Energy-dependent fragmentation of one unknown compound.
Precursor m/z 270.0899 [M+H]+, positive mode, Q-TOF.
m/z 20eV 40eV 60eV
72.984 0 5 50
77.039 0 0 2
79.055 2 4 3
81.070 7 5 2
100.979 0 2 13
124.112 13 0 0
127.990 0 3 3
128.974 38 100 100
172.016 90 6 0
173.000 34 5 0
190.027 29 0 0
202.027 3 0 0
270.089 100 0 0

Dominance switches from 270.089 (C13H17ClNO3+) to 128.974 (C5H2ClO2+) across the collision energy range.
fragments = 190.027 C7H9ClNO3+, 173.000 C7H6ClO3+, 172.016 C7H7ClNO2+, 128.974 C5H2ClO2+, 124.112 C8H14N+, 100.979 C4H2ClO+, 72.984 C3H2Cl+
formula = C13H16ClNO3
smiles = O=C(c1ccc(Cl)o1)N1CCOC2CCCCC21
